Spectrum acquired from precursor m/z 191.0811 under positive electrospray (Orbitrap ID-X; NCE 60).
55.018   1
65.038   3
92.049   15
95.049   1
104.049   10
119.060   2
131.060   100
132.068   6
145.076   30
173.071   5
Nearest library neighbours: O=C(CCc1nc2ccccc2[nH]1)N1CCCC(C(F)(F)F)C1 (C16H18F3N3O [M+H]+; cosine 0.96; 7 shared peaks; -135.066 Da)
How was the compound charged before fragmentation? [M+H]+
Possible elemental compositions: C10H10N2O2 (-2.1 ppm), C5H11ClN6 (+2.4 ppm), C5H10F4N2O (+4.7 ppm)
Provide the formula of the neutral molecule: C10H10N2O2
Molecular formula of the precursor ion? C10H11N2O2+
Main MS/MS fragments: 173.071 C10H9N2O+, 145.076 C9H9N2+, 132.068 C8H8N2+, 131.060 C8H7N2+
What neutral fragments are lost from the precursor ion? H2O (water) to 173.071; CH2O2 (formic acid (or H2O + CO)) to 145.076; C2H4O2 (acetic acid) to 131.060
Name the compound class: Benzimidazoles
SMILES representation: C(CC(=O)O)c1nc2ccccc2[nH]1
Proposed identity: Procodazole
